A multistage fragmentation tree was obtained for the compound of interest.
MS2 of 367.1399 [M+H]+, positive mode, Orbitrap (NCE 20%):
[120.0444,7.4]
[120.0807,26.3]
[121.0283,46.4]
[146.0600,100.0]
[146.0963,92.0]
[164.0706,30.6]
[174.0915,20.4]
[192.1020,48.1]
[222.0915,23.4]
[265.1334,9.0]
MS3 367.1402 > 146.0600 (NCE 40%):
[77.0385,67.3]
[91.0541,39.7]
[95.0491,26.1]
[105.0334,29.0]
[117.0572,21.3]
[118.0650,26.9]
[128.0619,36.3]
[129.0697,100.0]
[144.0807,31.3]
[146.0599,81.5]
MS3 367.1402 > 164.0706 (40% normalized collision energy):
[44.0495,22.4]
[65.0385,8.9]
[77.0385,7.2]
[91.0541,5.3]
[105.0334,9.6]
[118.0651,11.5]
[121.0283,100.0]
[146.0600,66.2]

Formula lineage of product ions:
C19H19N4O4+ -(C10H11N3O3)-> C9H8NO+
C19H19N4O4+ -(C10H9N3O2)-> C9H10NO2+
1. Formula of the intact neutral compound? C19H18N4O4
2. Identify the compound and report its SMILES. CC(C(=O)NC(Cc1ccccc1)C(=O)O)n1nnc2ccccc2c1=O
